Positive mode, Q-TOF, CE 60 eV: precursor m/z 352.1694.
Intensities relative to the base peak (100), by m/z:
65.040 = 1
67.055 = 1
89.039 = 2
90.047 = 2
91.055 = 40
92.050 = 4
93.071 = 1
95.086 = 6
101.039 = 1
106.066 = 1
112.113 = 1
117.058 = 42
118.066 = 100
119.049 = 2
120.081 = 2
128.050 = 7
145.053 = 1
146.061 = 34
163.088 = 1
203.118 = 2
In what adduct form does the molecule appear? [M+H]+. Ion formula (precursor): C17H26N3O3S+. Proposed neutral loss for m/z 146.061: C8H18N2O2S. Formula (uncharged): C17H25N3O3S. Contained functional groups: amide; sulfonamide; pyridine. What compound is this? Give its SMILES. CS(=O)(=O)NC1CCCCC1CNC(=O)C1CC1c1cccnc1.
